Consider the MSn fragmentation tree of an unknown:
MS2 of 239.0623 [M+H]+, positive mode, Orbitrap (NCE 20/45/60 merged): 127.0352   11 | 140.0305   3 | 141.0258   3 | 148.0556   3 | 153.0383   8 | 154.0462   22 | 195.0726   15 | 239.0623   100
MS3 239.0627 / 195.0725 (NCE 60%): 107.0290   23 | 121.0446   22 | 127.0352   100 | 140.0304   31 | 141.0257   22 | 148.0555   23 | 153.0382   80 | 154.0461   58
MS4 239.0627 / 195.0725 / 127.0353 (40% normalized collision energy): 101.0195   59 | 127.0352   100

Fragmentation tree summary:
C11H9F2N2O2+, minus CO2 gives C10H9F2N2+
- Determine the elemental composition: C11H8F2N2O2
- Name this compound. 1-(2,4-difluorophenyl)-5-methyl-1H-pyrazole-4-carboxylic acid
- SMILES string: Cc1c(C(=O)O)cnn1-c1ccc(F)cc1F
